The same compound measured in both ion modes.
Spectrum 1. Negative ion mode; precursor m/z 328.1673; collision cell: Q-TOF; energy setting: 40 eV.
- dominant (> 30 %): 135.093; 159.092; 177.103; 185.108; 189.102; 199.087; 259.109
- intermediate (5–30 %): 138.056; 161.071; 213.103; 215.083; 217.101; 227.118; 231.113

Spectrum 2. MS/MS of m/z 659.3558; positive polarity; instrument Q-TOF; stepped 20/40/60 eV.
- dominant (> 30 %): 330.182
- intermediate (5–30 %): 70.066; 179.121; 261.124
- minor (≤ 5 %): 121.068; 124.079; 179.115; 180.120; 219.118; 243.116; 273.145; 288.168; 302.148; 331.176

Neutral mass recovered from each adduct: 329.1746 from 328.1673 as [M-H]-, 329.1743 from 659.3558 as [2M+H]+.
From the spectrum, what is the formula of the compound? C18H23N3O3. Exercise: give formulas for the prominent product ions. from the [M-H]- precursor, 189.102 C11H13N2O-, 185.108 C12H13N2-, 177.103 C10H13N2O-, 159.092 C10H11N2-, 135.093 C8H11N2-. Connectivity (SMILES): CC(=O)Nc1c(C)ccc(NC(=O)C2CC(=O)N(C3CC3)C2)c1C. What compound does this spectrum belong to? 1-cyclopropyl-N-(3-acetamido-2,4-dimethylphenyl)-5-oxopyrrolidine-3-carboxamide.
